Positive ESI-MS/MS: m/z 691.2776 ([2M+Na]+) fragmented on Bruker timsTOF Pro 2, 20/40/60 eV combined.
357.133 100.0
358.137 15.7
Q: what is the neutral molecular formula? C19H18N4O2.
